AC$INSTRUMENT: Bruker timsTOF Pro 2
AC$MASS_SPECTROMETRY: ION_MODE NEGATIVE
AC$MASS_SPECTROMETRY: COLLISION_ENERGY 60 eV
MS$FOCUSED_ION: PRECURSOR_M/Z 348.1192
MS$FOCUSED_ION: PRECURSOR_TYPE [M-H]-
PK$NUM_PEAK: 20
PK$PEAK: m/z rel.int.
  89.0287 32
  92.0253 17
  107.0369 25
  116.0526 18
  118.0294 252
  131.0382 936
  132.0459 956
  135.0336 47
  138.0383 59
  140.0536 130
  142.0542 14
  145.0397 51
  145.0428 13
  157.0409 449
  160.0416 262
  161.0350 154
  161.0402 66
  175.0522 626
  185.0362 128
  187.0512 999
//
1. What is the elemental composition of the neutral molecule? C17H20FN3O2S
2. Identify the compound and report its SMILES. c1cc(C(=O)NCCc2nc(CC)c(C)s2)cc(NC(C)=O)c1F
